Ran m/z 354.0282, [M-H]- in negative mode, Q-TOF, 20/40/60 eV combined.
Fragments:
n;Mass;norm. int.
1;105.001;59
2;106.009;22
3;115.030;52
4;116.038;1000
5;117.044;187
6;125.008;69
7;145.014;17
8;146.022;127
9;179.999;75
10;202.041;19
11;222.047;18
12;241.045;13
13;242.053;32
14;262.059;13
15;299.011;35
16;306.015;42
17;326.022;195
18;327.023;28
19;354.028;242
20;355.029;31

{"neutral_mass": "355.0351", "precursor_ion": "C13H7F3N5O2S-", "fragments": "146.022 C6H3F3N-", "formula": "C13H8F3N5O2S", "rdbe": "11", "groups": "aniline nitrogen; sulfonamide; benzene ring; aryl fluoride", "smiles": "O=S(=O)(Nc1ccc(F)c(F)c1F)c1cccc(-n2cnnn2)c1"}
